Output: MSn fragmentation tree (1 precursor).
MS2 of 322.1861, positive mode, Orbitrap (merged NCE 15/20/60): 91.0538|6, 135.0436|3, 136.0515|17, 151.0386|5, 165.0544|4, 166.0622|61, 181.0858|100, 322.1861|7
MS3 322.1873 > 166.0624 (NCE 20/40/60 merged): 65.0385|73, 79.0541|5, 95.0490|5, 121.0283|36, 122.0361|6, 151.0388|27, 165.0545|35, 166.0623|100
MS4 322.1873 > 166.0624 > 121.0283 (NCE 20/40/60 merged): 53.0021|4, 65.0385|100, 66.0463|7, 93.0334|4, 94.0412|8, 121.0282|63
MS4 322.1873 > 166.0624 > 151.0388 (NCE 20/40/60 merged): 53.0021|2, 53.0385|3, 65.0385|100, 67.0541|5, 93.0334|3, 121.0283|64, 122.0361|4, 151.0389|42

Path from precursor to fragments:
C15H24N5O3+ -(C6H14N5)-> C9H10O3+ -(C2H5O)-> C7H5O2+
C15H24N5O3+ -(C6H14N5)-> C9H10O3+ -(CH3)-> C8H7O3+
Q: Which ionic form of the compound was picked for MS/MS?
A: [M+H]+
Q: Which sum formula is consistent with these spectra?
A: C15H23N5O3
Q: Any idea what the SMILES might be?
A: CCCCn1nnnc1NCc1ccc(OC)c(OC)c1OC
